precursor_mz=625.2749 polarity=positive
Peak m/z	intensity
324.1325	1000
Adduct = [2M+Na]+
Formula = C16H19N3O3
Precursor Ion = C32H38N6NaO6+
Instrument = Bruker timsTOF Pro 2
Collision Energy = 20 eV
Ccs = 236.7
